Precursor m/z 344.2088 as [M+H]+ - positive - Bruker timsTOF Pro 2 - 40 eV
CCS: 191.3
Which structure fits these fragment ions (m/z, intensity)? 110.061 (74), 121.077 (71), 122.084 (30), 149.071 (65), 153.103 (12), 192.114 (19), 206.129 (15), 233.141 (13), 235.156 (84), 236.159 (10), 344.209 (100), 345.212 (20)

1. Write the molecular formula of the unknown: C18H25N5O2
2. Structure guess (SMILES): C(c1c(C)noc1C)N1CCN(C(=O)C2CCCc3nccn32)CC1
